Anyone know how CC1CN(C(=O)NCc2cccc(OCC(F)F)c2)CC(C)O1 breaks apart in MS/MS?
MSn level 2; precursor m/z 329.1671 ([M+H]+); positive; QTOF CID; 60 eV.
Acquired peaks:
77.040 26 | 78.047 14 | 79.055 21 | 91.055 51 | 98.098 100 | 106.042 11 | 107.050 37 | 171.062 84
Collision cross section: 179.2
